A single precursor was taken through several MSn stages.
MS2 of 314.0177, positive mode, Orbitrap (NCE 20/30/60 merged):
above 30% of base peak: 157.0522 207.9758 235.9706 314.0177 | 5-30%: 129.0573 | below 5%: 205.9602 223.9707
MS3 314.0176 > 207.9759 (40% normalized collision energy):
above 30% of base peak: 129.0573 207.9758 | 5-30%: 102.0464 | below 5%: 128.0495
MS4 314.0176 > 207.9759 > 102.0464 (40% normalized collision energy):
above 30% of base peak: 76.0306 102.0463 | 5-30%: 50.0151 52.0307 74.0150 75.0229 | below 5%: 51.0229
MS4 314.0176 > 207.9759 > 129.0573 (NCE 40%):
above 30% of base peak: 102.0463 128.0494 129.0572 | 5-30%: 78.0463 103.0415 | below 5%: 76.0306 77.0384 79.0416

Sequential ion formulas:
C16H13BrNO+ -(C7H6O)-> C9H7BrN+ -(Br)-> C9H7N+
Adduct: [M+H]+
Formula: C16H12BrNO
Smiles: O=c1[nH]c2ccc(Br)cc2cc1Cc1ccccc1
